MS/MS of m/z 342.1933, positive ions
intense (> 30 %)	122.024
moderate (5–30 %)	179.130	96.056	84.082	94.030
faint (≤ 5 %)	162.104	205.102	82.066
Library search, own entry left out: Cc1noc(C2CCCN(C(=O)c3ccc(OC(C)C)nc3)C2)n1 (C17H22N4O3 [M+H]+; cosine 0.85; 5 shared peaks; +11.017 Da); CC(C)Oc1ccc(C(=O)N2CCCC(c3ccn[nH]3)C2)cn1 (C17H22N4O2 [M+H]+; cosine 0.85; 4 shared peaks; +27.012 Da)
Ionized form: [M+H]+
Best-fit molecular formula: C18H23N5O2
Assign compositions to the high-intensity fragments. 179.130 C9H15N4+, 122.024 C6H4NO2+, 96.056 C4H6N3+, 94.030 C5H4NO+, 84.082 C5H10N+
Functional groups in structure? amide, pyridine, piperidine
Inferred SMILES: C1CC(Nc2cccnn2)CCN1C(=O)c1ccc(OC(C)C)nc1
Instrument: Bruker timsTOF Pro 2
CE: 40 eV
Collision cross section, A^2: 187.9
